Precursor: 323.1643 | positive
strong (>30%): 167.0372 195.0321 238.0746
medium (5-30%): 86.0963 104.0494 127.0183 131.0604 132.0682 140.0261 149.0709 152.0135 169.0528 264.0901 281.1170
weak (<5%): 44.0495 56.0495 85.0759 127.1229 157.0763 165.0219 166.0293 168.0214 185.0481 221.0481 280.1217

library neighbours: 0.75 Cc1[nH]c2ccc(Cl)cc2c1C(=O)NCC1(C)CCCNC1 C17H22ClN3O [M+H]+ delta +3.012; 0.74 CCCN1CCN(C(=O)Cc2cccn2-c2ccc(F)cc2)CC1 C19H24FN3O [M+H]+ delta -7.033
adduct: [M+H]+
neutral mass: 322.1560
candidate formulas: C13H23F5O3 (+0.9 ppm), C19H24F2S (+1.1 ppm), C15H28Cl2N2O (-2.6 ppm), C16H23ClN4O (+3.1 ppm), C18H23FO4 (-3.1 ppm); 18 CHNOPSFCl formulas within 5 ppm
formula: C16H23ClN4O
precursor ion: C16H24ClN4O+
fragments: 238.0746 C11H13ClN3O+; 195.0321 C9H8ClN2O+; 167.0372 C8H8ClN2+; 132.0682 C8H8N2+; 131.0604 C8H7N2+
groups: amide; tertiary amine; pyridine; piperazine; aryl chloride
smiles: c1nc(NC2CC2)cc(C(=O)N2CCN(C(C)C)CC2)c1Cl
instrument: Orbitrap ID-X
collision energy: 45% (normalized)
